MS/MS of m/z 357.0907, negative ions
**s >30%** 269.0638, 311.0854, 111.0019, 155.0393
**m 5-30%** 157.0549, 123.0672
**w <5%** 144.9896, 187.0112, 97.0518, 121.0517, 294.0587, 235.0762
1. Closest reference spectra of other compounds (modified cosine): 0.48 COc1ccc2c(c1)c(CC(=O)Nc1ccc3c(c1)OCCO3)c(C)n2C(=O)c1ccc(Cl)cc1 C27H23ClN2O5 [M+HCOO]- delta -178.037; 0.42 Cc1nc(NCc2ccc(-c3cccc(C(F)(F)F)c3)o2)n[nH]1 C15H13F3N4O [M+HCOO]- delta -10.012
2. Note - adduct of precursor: [M+HCOO]-
3. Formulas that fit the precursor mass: C14H14F2N2O4 (+1.1 ppm), C11H19Cl2FN4O (+1.6 ppm), C9H17F5N2O2S (-1.9 ppm), C10H16N8S2 (-4.6 ppm), C11H21ClN2O4S (+4.6 ppm); 30 CHNOPSFCl formulas within 5 ppm
4. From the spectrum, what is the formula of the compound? C10H16N8S2
5. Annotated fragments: 311.0854 C10H15N8S2-, 269.0638 C9H13N6S2-, 187.0112 C5H7N4S2-, 157.0549 C5H9N4S-, 155.0393 C5H7N4S-, 123.0672 C5H7N4-, 111.0019 C4H3N2S-
6. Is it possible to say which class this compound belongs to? Thiazoles
7. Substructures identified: nitrile; guanidine; thioether; thiazole
8. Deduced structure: CN=C(NC#N)NCCSCc1csc(N=C(N)N)n1
9. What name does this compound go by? Tiotidine
10. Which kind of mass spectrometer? Orbitrap ID-X
11. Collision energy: NCE 20
